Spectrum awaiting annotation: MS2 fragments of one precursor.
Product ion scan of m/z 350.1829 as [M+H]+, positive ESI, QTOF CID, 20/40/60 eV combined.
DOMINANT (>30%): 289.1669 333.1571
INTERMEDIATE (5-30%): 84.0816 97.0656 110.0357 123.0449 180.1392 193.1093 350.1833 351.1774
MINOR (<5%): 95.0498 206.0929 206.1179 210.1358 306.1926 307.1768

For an [M+H]+ ion, the uncharged species has mass 350.1829 - 1.0073 = 349.1756 Da.
Entry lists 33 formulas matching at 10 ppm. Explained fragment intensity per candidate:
C16H23N5O4 +1.8 ppm, 83%
C11H24ClN9O2 +4.2 ppm, 75%
C10H24N9O3P +4.7 ppm, 82%
Highest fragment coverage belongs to C16H23N5O4, which deviates by +1.8 ppm and has RDBE 8.
The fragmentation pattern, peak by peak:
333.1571 C16H21N4O4+, loss of ammonia (H3N)
289.1669 C15H21N4O2+, loss of CH3NO2
193.1093 C9H13N4O+, loss of C7H11NO3
97.0656 C6H9O+, loss of C10H15N5O3
84.0816 C5H10N+, loss of C11H14N4O4; tetrahydropyridinium (piperidine type)
Explained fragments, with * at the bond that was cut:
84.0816 *C1CCN(*)CC1
Spectrum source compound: CC1(C)CC1(C(=O)O)C(=O)N1CCC(n2cnc(C(N)=O)c2N)CC1, C16H23N5O4.
